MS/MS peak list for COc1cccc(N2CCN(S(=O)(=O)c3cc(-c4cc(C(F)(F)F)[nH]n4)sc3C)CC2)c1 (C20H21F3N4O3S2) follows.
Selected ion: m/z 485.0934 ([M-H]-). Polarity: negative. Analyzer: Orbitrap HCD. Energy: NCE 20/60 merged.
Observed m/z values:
{(64.9698 6%); (177.1030 18%); (197.0330 6%); (230.0128 100%); (231.0206 6%); (244.0284 9%); (245.0000 12%); (485.0935 30%)}
